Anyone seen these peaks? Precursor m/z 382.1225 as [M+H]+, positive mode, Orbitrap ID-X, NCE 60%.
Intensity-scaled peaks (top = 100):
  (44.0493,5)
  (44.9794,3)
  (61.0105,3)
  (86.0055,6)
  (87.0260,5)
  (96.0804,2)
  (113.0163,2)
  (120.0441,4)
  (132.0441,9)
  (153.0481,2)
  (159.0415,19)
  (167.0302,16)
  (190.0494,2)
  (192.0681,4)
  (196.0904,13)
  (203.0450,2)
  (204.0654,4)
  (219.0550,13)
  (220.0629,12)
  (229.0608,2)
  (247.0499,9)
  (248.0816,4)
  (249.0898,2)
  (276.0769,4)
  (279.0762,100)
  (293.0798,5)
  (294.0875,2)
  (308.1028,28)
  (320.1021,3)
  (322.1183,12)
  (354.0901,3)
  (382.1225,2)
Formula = C20H19N3O3S
Smiles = COC(=O)c1ccc2c(=O)n(-c3ccccc3)c(N3CCSCC3)nc2c1
